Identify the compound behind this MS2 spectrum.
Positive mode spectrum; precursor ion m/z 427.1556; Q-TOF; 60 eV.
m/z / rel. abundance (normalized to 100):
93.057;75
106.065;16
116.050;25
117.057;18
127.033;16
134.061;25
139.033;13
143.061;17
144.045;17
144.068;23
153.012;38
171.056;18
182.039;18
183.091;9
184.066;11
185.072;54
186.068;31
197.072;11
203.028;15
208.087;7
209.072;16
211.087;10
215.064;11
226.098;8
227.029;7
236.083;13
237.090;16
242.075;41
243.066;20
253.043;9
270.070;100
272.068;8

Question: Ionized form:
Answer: [M+H]+
Question: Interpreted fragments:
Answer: 203.028 C10H7N2OS+; 182.039 C7H8N3OS+; 153.012 C6H5N2OS+; 127.033 C5H7N2S+; 93.057 C6H7N+
Question: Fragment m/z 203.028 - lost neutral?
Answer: C10H16N4O2
Question: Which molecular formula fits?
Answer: C20H22N6O3S
Question: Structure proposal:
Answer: CC(C)(C)OC(=O)N1CCc2nc(NC(=O)c3cn(-c4ccccc4)nn3)sc2C1
Question: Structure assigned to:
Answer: tert-butyl 2-(1-phenyl-1H-1,2,3-triazole-4-amido)-4H,5H,6H,7H-[1,3]thiazolo[5,4-c]pyridine-5-carboxylate
